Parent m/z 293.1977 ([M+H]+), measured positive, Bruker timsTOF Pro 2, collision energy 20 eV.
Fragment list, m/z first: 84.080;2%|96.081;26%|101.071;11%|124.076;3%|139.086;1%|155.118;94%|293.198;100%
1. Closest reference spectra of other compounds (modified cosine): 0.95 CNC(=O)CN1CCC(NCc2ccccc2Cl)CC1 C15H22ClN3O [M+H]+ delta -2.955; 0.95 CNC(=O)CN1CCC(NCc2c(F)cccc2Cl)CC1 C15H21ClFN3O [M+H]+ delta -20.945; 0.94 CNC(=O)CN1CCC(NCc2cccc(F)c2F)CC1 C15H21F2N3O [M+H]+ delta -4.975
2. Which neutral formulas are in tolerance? C15H24N4O2 (+1.7 ppm), C14H29ClN2O2 (-4.6 ppm), C14H28O6 (+6.3 ppm), C8H21FN10O (+7.0 ppm); 10 CHNOPSFCl formulas within 10 ppm
3. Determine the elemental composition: C15H24N4O2
4. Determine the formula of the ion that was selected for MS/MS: C15H25N4O2+
5. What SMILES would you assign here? N1(CC(=O)NC)CCC(NCc2cccc(OC)n2)CC1
6. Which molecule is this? 2-(4-{[(6-methoxypyridin-2-yl)methyl]amino}piperidin-1-yl)-N-methylacetamide
